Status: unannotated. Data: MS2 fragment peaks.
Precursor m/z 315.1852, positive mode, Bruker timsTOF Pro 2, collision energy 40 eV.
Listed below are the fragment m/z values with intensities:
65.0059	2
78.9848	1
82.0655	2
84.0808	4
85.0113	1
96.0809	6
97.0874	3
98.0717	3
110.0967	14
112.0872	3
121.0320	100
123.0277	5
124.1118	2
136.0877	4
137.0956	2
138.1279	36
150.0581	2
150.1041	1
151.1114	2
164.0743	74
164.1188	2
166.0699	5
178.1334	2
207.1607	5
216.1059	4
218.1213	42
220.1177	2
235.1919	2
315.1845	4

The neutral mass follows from [M+H]+ as 315.1852 - 1.0073 = 314.1779 Da.
Accurate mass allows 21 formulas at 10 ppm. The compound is C14H26N4O2S (+0.9 ppm, 4 rings plus double bonds).
Identify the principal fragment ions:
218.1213 C10H20NO2S+, loss of C4H7N3
207.1607 C11H19N4+, loss of C3H8O2S
164.0743 C6H14NO2S+, loss of C8H13N3
138.1279 C9H16N+, loss of C5H11N3O2S
121.0320 C4H9O2S+, loss of C10H18N4
110.0967 C7H12N+, loss of C7H15N3O2S
96.0809 C6H10N+, loss of C8H17N3O2S
Proposed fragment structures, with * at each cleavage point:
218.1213 *CC1CCCN(CCCS(C)(=O)=O)C1
207.1607 *CN1CCCC(Cn2nc(C)nc2C)C1
138.1279 *CCCN1CCCC(C*)C1
121.0320 *CCCS(C)(=O)=O
It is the C14H26N4O2S compound drawn as Cc1nc(C)n(CC2CCCN(CCCS(C)(=O)=O)C2)n1.
